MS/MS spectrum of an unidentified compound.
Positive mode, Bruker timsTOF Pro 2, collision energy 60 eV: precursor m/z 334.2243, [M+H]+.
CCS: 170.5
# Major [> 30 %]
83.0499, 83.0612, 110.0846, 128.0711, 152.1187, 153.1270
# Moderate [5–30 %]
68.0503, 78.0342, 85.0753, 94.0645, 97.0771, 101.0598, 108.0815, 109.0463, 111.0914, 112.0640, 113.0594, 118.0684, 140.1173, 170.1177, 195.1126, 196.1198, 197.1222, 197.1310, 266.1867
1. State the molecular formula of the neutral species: C17H27N5O2
2. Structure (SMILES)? C1CN(C2CCNC2)CCN1C(=O)C1OCCC1Cn1ccnc1
3. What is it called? rac-1-[(2R,3R)-3-[(1H-imidazol-1-yl)methyl]oxolane-2-carbonyl]-4-(pyrrolidin-3-yl)piperazine
